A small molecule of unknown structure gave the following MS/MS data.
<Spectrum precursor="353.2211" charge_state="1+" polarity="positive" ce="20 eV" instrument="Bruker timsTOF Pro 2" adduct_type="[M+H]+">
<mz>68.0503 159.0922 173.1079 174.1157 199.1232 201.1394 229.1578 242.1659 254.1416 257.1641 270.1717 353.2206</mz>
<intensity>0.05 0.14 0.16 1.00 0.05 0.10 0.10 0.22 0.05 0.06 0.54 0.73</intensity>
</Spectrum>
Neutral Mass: 352.2124
Precursor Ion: C18H25N8+
Fragments: 270.1717 C15H20N5+, 257.1641 C14H19N5+, 174.1157 C11H14N2+, 173.1079 C11H13N2+, 159.0922 C10H11N2+
Formula: C18H24N8
Rdbe: 11
Groups: aniline nitrogen, benzene ring
Name: 3-methyl-1,5-bis[(1-methyl-1H-1,2,3-triazol-5-yl)methyl]-2,3,4,5-tetrahydro-1H-1,5-benzodiazepine
Smiles: CC1CN(Cc2cnnn2C)c2ccccc2N(Cc2cnnn2C)C1
